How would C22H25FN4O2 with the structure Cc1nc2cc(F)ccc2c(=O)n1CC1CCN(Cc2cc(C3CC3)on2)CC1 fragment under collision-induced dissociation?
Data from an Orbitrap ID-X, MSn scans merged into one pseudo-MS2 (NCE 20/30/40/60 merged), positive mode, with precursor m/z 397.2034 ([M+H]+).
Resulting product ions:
41.0386	24
67.0541	117
69.0334	50
82.0650	104
94.0650	28
98.0963	30
110.0962	41
122.0599	67
219.1492	999
288.1508	50
397.2038	25
